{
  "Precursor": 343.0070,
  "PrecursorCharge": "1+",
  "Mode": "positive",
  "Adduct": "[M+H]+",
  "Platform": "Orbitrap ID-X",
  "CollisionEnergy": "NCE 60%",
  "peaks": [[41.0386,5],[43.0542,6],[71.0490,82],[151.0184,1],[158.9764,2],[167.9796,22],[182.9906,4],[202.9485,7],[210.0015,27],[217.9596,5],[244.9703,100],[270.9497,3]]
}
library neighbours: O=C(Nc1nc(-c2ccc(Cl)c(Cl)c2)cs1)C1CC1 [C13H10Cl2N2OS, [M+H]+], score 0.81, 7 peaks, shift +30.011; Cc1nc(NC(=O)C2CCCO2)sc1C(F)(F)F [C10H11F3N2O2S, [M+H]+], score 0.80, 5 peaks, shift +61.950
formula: C14H12Cl2N2O2S
fragments: 244.9703 C9H7Cl2N2S+, 71.0490 C4H7O+, 43.0542 C3H7+
groups: amide; benzene ring; thiazole; aryl chloride
smiles: O=C(Nc1nc(-c2ccc(Cl)cc2Cl)cs1)C1CCCO1
